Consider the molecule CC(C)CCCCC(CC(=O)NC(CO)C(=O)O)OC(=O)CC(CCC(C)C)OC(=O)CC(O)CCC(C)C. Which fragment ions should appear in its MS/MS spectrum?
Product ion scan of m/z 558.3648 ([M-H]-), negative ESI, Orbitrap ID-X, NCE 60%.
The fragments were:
> 30 % at m/z 59.0135 [C2H3O2-] / 74.0244 [C2H4NO2-] / 104.0350 [C3H6NO3-] / 141.0918 [C8H13O2-] / 151.1126 [C10H15O-] / 159.1023 [C8H15O3-] / 182.1544 [C11H20NO-] / 194.1541 [C12H20NO-] / 208.1335 [C12H18NO2-] / 226.1436 [C12H20NO3-].
5–30 % at m/z 82.0295 [C4H4NO-] / 154.1236 [C9H16NO-] / 167.1437 [C11H19O-].
